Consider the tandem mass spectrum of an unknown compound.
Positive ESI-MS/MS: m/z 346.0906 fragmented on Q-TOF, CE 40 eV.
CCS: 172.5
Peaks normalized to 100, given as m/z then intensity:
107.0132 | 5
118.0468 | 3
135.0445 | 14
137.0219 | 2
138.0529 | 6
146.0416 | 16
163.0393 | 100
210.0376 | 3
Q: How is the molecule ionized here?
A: [M+H]+
Q: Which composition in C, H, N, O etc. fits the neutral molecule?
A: C15H14F3NO5
Q: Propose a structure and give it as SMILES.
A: O=C(c1ccc2c(c1)OCCO2)N1CCC(C(=O)O)(C(F)(F)F)C1
